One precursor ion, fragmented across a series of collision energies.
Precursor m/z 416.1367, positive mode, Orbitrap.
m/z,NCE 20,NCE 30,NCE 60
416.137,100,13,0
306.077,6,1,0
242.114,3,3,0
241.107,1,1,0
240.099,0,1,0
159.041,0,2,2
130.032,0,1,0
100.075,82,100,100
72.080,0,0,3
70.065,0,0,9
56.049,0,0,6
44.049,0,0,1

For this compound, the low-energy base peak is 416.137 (C21H23ClN3O4+) and the high-energy base peak is 100.075 (C5H10NO+).
{"adduct": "[M+H]+", "formula": "C21H22ClN3O4", "smiles": "CC(Oc1ccccc1Cl)C(=O)Nc1ccc2onc(CN3CCOCC3)c2c1"}
